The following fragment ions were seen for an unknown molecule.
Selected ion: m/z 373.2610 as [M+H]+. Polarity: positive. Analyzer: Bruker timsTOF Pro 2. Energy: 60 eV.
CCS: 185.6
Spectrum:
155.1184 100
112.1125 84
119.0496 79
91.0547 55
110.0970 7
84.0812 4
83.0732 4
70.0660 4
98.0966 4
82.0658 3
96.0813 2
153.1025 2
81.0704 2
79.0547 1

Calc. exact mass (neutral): 372.2525
Write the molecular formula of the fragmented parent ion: C21H33N4O2+
Fragment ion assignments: 155.1184 C8H15N2O+, 119.0496 C8H7O+, 112.1125 C7H14N+, 110.0970 C7H12N+, 91.0547 C7H7+
Q: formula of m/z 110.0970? C7H12N+
Fragment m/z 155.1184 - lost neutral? C13H18N2O
Diagnostic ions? 84.0812 = tetrahydropyridinium (piperidine type)
What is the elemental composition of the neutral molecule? C21H32N4O2
IHD? 8
Q: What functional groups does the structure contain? amide, tertiary amine, urea, benzene ring, piperidine
2D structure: Cc1ccc(C(=O)N2CCC(NC(=O)NCC3CCN(C)CC3)CC2)cc1
